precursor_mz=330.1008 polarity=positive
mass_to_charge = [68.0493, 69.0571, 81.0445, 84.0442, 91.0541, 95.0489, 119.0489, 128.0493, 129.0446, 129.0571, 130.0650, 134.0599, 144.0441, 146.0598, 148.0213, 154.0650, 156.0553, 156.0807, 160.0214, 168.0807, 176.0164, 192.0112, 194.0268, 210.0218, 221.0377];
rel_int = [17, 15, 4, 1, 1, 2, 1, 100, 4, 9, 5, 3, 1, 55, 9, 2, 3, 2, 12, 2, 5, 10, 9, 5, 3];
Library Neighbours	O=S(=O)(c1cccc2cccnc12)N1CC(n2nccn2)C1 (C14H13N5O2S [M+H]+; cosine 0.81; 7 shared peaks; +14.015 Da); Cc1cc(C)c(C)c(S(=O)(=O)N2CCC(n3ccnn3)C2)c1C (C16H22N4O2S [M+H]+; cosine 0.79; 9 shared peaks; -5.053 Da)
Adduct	[M+H]+
Candidate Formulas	C15H15N5O2S (-3.4 ppm), C11H17F2NO8 (+4.0 ppm), C13H14F3N5S (+4.0 ppm); 29 CHNOPSFCl formulas within 5 ppm
Formula	C15H15N5O2S
Fragments	194.0268 C9H8NO2S+; 192.0112 C9H6NO2S+; 176.0164 C9H6NOS+; 148.0213 C8H6NS+; 129.0571 C9H7N+; 128.0493 C9H6N+; 69.0571 C4H7N+; 68.0493 C4H6N+
Smiles	O=S(=O)(c1cccc2cccnc12)N1CCC(n2ccnn2)C1
Instrument	Orbitrap ID-X
Collision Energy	NCE 60%
